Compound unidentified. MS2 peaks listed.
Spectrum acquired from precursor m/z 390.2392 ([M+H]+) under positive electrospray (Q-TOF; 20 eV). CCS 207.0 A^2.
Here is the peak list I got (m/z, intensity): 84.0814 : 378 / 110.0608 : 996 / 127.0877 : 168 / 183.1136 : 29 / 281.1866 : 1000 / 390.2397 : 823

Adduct [M+H]+ -> M = 390.2392 - 1.0073 = 389.2319 Da
Mass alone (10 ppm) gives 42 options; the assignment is C21H31N3O4, error +1.2 ppm, RDBE 8.
Interpretation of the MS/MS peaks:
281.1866 C15H25N2O3+, loss of C6H7NO
127.0877 C6H11N2O+, loss of C15H21NO3
110.0608 C6H8NO+, loss of C15H24N2O3
84.0814 C5H10N+, loss of C16H22N2O4; tetrahydropyridinium (piperidine type)
Matched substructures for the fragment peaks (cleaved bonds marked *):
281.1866 *C1CCN(C(=O)NC2CCOC3(CCOCC3)C2)CC1
127.0877 *NC(=O)N1CCC(*)CC1
110.0608 *Oc1ccncc1C
84.0814 *C1CCN(*)CC1
Verdict: Cc1cnccc1OC1CCN(C(=O)NC2CCOC3(CCOCC3)C2)CC1 (formula C21H31N3O4).
